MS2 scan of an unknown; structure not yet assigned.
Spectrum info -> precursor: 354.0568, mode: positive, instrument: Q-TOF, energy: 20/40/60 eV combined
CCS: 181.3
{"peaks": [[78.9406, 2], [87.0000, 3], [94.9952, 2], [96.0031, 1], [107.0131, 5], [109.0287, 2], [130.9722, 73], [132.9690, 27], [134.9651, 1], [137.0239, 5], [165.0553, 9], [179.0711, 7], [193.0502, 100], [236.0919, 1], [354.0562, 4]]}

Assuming [M+H]+, what neutral mass results? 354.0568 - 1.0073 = 353.0495 Da.
Elemental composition C16H16ClNO4S (+1.9 ppm, RDBE 9), picked from 119 formulas within 10 ppm.
Which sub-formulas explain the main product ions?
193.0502 C10H9O4+, loss of C6H8ClNS
179.0711 C10H11O3+, loss of C6H6ClNOS
165.0553 C9H9O3+, loss of C7H8ClNOS
137.0239 C7H5O3+, loss of C9H12ClNOS
130.9722 C5H4ClS+, loss of C11H13NO4
The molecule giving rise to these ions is C(=O)(c1cc(OC)c2c(c1)OCCO2)N(C)Cc1ccc(Cl)s1 (C16H16ClNO4S).
